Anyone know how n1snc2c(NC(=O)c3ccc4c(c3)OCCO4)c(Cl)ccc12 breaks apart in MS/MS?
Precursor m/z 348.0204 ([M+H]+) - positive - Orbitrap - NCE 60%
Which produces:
[
79.0176, 0.06
79.0540, 0.17
91.0540, 0.07
95.0490, 0.03
107.0126, 0.30
153.0545, 0.12
163.0387, 1.00
163.0508, 0.22
183.9732, 0.04
273.9839, 0.42
285.9842, 0.04
330.0098, 0.78
]
